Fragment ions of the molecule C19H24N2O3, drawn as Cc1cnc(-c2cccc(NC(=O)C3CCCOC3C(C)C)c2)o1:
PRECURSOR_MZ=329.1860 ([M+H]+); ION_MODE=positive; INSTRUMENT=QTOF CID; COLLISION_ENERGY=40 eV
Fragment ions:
major (above 30% of base peak):
158.0605 / 173.0717 / 175.0872 / 201.0666
moderate (5-30%):
67.0551 / 71.0500 / 109.1017 / 127.1122 / 227.0824 / 229.0977 / 255.1132 / 269.1293
CCS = 188.3
